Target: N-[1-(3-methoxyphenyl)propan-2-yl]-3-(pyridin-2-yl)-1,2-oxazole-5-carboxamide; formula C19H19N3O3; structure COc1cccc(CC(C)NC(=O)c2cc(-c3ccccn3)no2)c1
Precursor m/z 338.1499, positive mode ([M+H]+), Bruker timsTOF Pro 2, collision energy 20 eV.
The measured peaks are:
121.0651  0.459 C8H9O+
149.0964  0.649 C10H13O+
190.0618  0.437 C9H8N3O2+
216.0764  0.028 C11H10N3O2+
338.1505  1.000 C19H20N3O3+
Ion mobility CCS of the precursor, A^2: 181.9
